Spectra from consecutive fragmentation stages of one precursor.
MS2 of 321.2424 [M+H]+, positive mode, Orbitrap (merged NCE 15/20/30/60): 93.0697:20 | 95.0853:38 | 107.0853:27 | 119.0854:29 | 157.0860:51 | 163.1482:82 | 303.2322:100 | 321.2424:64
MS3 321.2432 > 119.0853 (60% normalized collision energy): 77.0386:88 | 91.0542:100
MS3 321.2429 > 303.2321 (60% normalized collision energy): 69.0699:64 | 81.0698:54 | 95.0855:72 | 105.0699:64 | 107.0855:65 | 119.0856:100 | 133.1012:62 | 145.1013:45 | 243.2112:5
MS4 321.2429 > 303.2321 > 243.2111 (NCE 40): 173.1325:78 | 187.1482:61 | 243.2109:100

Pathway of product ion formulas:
C20H33O3+ -(C11H22O3)-> C9H11+
C20H33O3+ -(H2O)-> C20H31O2+ -(C2H4O2)-> C18H27+
{"formula": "C20H32O3", "class": "Lipids and lipid-like molecules > Prenol lipids > Diterpenoids", "np_class": "Terpenoids > Diterpenoids", "smiles": "CC1=CCC2C(C)(C)CCCC2(C)C12CCC(C)(CC(=O)O)O2", "name": "Grindelic acid", "main_genus": "Grindelia"}
